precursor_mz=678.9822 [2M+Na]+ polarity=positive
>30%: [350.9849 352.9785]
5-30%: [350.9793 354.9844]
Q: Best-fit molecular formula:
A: C12H10Cl2N4OS
Q: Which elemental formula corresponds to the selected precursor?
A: C24H20Cl4N8NaO2S2+
Q: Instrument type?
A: Bruker timsTOF Pro 2
Q: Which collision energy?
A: 40 eV
Q: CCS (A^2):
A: 230.8
